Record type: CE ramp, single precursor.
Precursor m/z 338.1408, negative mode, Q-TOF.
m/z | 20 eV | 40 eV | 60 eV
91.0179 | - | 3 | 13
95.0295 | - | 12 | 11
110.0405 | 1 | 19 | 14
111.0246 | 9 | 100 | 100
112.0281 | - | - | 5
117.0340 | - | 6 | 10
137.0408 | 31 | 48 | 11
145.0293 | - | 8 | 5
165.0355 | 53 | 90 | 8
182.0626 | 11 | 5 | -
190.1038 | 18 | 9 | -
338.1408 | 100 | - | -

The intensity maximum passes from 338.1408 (C17H21FNO5-) at low energy to 111.0246 (C6H4FO-) at high energy.
{"adduct": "[M-H]-", "formula": "C17H22FNO5", "smiles": "COCC1(C(=O)O)CCN(C(=O)C(C)Oc2cccc(F)c2)CC1", "name": "1-[2-(3-fluorophenoxy)propanoyl]-4-(methoxymethyl)piperidine-4-carboxylic acid"}
